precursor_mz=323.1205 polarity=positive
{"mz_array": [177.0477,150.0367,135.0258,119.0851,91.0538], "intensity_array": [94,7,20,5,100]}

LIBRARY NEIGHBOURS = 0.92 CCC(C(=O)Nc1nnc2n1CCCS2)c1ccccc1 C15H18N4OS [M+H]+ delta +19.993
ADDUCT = [M+H]+
NEUTRAL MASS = 322.1140
FORMULA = C19H18N2OS
FRAGMENTS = 177.0477 C9H9N2S+, 119.0851 C9H11+, 91.0538 C7H7+
SMILES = CCC(C(=O)Nc1nc(-c2ccccc2)cs1)c1ccccc1
INSTRUMENT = Orbitrap ID-X
COLLISION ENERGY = 60% (normalized)
